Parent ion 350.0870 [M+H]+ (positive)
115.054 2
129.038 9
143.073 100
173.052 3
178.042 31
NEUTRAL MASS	349.0793
CANDIDATE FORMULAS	C17H14ClF2N3O (+1.1 ppm), C10H22ClFN3O3PS (+1.5 ppm), C15H10F3N5O2 (+3.0 ppm), C15H19ClF2NO2P (-3.7 ppm); 51 CHNOPSFCl formulas within 5 ppm
FORMULA	C17H14ClF2N3O
SMILES	c12ccc(Cl)cc1c(CCNC(=O)C(F)(F)c1cccnc1)c[nH]2
INSTRUMENT	Orbitrap ID-X
COLLISION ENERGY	NCE 60%
